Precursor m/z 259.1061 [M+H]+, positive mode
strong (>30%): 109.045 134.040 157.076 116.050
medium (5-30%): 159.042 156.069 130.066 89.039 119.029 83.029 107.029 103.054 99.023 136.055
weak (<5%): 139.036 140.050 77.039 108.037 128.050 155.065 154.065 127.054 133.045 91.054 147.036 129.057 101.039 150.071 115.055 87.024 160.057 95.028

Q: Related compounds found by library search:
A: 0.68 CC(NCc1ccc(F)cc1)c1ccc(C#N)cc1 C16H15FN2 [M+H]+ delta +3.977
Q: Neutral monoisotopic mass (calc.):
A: 258.0980
Q: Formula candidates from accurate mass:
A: C14H17ClF2 (+0.5 ppm), C12H13F3N2O (+3.2 ppm), C10H18N4S2 (+5.9 ppm), C14H14N2O3 (-6.3 ppm); 24 CHNOPSFCl formulas within 10 ppm
Q: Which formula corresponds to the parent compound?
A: C12H13F3N2O
Q: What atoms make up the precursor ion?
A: C12H14F3N2O+
Q: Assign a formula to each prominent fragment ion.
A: 159.042 C8H6F3+, 157.076 C10H9N2+, 156.069 C10H8N2+, 134.040 C8H5FN+, 130.066 C9H8N+, 116.050 C8H6N+, 109.045 C7H6F+, 89.039 C7H5+
Q: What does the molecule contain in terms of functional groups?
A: lactam, primary amine, benzene ring, trifluoromethyl
Q: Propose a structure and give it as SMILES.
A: NC1CC(=O)N(Cc2ccccc2C(F)(F)F)C1
Q: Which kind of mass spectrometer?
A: Bruker timsTOF Pro 2
Q: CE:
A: 60 eV
Q: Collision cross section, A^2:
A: 147.7
